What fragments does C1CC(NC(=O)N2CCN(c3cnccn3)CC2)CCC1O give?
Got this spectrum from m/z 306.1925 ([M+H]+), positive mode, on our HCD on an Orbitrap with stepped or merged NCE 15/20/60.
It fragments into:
44.0493[3] [C2H6N+]
81.0695[4] [C6H9+]
95.0600[7] [C5H7N2+]
97.0393[3] [C4H5N2O+]
122.0709[58] [C6H8N3+]
148.0866[3] [C8H10N3+]
165.1136[100] [C8H13N4+]
306.1926[3] [C15H24N5O2+]
